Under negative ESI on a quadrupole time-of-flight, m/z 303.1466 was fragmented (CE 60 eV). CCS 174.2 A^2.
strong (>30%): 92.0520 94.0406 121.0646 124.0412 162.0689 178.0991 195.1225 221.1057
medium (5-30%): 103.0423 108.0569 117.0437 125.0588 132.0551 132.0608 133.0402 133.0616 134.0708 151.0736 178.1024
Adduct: [M-H]-
Neutral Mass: 304.1535
Formula: C15H20N4O3
Fragments: 221.1057 C10H13N4O2-, 178.0991 C9H12N3O-, 162.0689 C8H8N3O-, 124.0412 C6H6NO2-, 108.0569 C5H6N3-, 94.0406 C4H4N3-, 92.0520 C6H6N-
Smiles: COCc1n[nH]c(C2CCCCN2C(=O)c2ccoc2C)n1
Name: 2-[3-(methoxymethyl)-1H-1,2,4-triazol-5-yl]-1-(2-methylfuran-3-carbonyl)piperidine
